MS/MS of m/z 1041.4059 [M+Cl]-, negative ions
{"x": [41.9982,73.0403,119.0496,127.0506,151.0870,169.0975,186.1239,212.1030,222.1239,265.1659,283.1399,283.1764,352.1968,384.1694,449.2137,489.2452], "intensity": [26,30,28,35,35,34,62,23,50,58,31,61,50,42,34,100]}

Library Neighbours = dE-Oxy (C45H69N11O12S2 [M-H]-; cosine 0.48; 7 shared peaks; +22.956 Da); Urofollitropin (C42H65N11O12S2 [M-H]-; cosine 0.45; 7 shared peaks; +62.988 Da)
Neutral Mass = 1006.4365
Formula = C43H66N12O12S2
Fragments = 151.0870 C8H11N2O-, 73.0403 C2H5N2O-, 41.9982 CNO-
Class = Organic acids and derivatives > Carboxylic acids and derivatives > Amino acids, peptides, and analogues
Smiles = CCC(C)C1NC(=O)C(Cc2ccc(O)cc2)NC(=O)C(N)CSSCC(C(=O)N2CCCC2C(=O)NC(CC(C)C)C(=O)NCC(N)=O)NC(=O)C(CC(N)=O)NC(=O)C(CCC(N)=O)NC1=O
Name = oxystin
Reported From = Oxystelma esculentum
Instrument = Orbitrap ID-X, MSn scans merged into one pseudo-MS2
Collision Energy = merged NCE 20/30/40/60
